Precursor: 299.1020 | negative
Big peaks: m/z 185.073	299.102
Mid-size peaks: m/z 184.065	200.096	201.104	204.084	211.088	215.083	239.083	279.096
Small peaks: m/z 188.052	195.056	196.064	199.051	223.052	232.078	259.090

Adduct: [M-H]-
Formula: C14H15F3N2O2
Fragments: 279.096 C14H13F2N2O2-, 239.083 C14H11N2O2-, 215.083 C12H11N2O2-, 201.104 C12H13N2O-, 185.073 C11H9N2O-
Neutral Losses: FH (hydrogen fluoride) to 279.096
Rdbe: 7
Name: 6-(propan-2-yl)-2-[(2,2,2-trifluoroethoxy)methyl]-3,4-dihydroquinazolin-4-one
Smiles: FC(F)(F)COCc1nc2ccc(C(C)C)cc2c(=O)[nH]1
Instrument: Bruker timsTOF Pro 2
Collision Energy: stepped 20/40/60 eV
Ccs: 169.6
